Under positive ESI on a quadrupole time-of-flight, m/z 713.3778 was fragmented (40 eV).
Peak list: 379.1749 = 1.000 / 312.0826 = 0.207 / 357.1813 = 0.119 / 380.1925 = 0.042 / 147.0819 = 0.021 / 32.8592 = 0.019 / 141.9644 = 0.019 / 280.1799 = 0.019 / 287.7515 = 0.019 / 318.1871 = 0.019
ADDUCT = [2M+H]+
NEUTRAL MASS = 356.1848
FORMULA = C19H24N4O3
GROUPS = urea, benzene ring, pyrazole
SMILES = c1c(NC(=O)NCCc2ccc3c(c2)CCO3)cnn1CC1CCCO1
NAME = 3-[2-(2,3-dihydro-1-benzofuran-5-yl)ethyl]-1-{1-[(oxolan-2-yl)methyl]-1H-pyrazol-4-yl}urea
